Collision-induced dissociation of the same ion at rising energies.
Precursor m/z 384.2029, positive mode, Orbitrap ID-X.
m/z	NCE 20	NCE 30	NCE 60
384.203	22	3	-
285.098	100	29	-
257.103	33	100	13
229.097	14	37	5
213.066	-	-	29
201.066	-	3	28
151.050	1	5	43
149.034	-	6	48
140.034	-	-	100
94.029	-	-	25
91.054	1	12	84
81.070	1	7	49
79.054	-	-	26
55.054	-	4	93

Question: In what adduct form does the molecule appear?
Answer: [M+H]+
Question: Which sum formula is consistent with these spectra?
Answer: C20H25N5O3
Question: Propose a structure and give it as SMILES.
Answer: CC1CCCN(C(=O)C(Cc2cn(-c3cncc(C(=O)O)c3)nn2)C2CC2)C1
